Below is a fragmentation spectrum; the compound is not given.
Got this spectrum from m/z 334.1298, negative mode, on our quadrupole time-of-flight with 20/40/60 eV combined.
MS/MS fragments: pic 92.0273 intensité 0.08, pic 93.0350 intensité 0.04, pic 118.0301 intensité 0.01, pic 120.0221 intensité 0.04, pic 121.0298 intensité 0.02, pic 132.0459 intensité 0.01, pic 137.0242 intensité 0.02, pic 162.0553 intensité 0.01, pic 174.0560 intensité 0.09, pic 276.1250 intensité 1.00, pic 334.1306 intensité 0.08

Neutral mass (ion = [M-H]-): 334.1298 + 1.0073 = 335.1371 Da.
Mass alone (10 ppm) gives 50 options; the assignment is C17H21NO6, error +0.6 ppm, RDBE 8.
Can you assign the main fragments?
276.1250 C15H18NO4-, loss of C2H2O2
174.0560 C10H8NO2-, loss of C7H12O4
120.0221 C7H4O2-, loss of C10H16NO4
93.0350 C6H5O-, loss of C11H15NO5
92.0273 C6H4O-, loss of C11H16NO5
Annotation: O=C(O)COc1ccc(C(=O)N2CCOCC2C2CCCO2)cc1, C17H21NO6
